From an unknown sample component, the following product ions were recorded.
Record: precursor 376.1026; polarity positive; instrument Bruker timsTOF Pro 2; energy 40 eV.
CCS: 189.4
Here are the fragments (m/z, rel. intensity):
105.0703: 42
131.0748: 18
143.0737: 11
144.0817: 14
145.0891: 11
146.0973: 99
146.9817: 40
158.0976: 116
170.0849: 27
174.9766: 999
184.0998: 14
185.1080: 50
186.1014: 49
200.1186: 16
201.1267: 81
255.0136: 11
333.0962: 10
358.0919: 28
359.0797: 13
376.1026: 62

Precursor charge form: [M+H]+. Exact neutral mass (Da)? 375.0950. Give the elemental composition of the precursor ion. C19H17ClF2N3O+. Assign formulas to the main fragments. 186.1014 C11H12N3+, 174.9766 C7H2ClF2O+, 105.0703 C8H9+. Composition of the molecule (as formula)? C19H16ClF2N3O. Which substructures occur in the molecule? amide; benzene ring; pyrazole; aryl fluoride; aryl chloride. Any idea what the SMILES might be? c1(-n2ncc(NC(=O)c3cc(F)c(F)cc3Cl)c2C)cc(C)ccc1C.
